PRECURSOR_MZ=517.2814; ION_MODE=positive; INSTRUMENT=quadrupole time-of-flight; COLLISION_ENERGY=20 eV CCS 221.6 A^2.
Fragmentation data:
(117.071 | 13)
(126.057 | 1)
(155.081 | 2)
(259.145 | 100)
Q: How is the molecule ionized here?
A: [2M+H]+
Q: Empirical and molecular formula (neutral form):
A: C15H18N2O2
Q: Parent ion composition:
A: C30H37N4O4+
Q: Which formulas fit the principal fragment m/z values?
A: 259.145 C15H19N2O2+; 117.071 C9H9+
Q: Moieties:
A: amide, lactam, benzene ring
Q: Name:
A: 1-methyl-5-oxo-N-(3-phenylprop-2-en-1-yl)pyrrolidine-3-carboxamide
Q: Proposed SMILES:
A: N(CC=Cc1ccccc1)C(=O)C1CC(=O)N(C)C1
